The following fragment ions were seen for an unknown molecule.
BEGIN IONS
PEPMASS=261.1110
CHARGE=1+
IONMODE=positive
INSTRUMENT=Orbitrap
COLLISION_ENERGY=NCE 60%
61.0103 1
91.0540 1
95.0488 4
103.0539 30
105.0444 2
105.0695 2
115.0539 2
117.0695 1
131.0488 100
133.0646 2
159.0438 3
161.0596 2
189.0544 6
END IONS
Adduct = [M+H-H2O]+
Formula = C15H18O5
Name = Meranzin
Smiles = COc1ccc2ccc(=O)oc2c1CC(O)C(C)(C)O
